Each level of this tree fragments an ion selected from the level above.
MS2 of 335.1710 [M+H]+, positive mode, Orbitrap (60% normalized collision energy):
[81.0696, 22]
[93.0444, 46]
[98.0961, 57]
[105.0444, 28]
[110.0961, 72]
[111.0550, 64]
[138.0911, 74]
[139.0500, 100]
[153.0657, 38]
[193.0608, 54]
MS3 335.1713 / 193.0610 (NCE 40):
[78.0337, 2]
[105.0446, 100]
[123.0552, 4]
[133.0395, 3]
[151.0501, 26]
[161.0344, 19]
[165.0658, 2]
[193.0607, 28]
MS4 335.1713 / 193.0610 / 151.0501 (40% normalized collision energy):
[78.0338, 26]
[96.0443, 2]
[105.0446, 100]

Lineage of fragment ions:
C16H23N4O4+, minus C7H14N2O gives C9H9N2O3+, minus C2H2O gives C7H7N2O2+
Q: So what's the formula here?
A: C16H22N4O4
Q: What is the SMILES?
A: COC(=O)c1cccc(NC(=O)CNC2(C(N)=O)CCCCC2)n1
